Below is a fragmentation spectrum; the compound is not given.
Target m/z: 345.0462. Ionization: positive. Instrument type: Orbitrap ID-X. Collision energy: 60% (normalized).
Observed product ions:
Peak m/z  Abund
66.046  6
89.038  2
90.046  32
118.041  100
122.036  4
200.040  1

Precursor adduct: [M+H]+
Neutral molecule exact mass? 344.0386
Precursor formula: C17H14ClN2O2S+
Major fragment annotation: 90.046 C7H6+; 66.046 C5H6+
Peak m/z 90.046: C7H6+
Precursor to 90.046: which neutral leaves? C10H8ClN2O2S
Q: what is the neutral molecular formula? C17H13ClN2O2S
How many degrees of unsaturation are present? 12
Substructures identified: amide, benzene ring, thiazole, aryl chloride
Structure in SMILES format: O=C(Nc1nccs1)c1ccc(COc2ccc(Cl)cc2)cc1
